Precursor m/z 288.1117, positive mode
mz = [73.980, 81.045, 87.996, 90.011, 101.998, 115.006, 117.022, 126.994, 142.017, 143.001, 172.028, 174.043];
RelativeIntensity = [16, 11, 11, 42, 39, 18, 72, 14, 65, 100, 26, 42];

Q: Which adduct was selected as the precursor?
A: [M+H]+
Q: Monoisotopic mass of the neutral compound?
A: 287.1037
Q: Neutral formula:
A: C12H18ClN3O3
Q: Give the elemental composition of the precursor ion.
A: C12H19ClN3O3+
Q: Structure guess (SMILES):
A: C1COCCC1(O)CN(C)c1nc(OC)ncc1Cl
Q: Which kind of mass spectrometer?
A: Bruker timsTOF Pro 2
Q: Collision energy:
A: 60 eV
Q: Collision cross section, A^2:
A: 161.8
